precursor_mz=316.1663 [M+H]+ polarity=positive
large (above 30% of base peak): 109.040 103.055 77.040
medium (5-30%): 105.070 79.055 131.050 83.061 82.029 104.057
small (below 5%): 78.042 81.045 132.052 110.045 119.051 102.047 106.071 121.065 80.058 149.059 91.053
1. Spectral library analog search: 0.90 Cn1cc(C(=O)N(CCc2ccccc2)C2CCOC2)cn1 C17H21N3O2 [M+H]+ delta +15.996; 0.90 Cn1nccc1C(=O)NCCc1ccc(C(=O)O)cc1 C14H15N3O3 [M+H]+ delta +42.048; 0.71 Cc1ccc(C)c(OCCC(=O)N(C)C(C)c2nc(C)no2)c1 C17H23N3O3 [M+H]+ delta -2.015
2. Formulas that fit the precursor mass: C17H21N3O3 (+2.3 ppm), C12H21F4N3O2 (+6.5 ppm), C12H27F2N3S2 (-7.7 ppm); 34 CHNOPSFCl formulas within 10 ppm
3. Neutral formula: C17H21N3O3
4. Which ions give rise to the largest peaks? 131.050 C9H7O+; 109.040 C5H5N2O+; 105.070 C8H9+; 103.055 C8H7+; 83.061 C4H7N2+; 81.045 C4H5N2+; 79.055 C6H7+; 77.040 C6H5+
5. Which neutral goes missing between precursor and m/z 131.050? C8H15N3O2
6. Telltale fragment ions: 77.040 = phenyl
7. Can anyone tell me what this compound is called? 4-(2-{[3-methyl-1-(propan-2-yl)-1H-pyrazol-4-yl]formamido}ethyl)benzoic acid
8. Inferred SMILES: Cc1nn(C(C)C)cc1C(=O)NCCc1ccc(C(=O)O)cc1
9. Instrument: Bruker timsTOF Pro 2
10. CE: 60 eV
11. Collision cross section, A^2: 175.0
